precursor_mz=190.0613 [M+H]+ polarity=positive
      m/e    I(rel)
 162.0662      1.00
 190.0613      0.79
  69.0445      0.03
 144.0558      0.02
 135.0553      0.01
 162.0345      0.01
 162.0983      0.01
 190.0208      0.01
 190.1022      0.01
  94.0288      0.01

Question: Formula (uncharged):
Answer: C9H7N3O2
Question: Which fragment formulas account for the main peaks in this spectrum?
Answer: 162.0662 C8H8N3O+; 69.0445 C3H5N2+
Question: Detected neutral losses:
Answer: CO (carbon monoxide) to 162.0662
Question: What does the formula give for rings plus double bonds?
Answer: 8
Question: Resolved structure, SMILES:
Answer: O=C(O)c1cccc(-n2cccn2)n1
Question: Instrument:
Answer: Orbitrap ID-X
Question: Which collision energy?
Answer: NCE 20
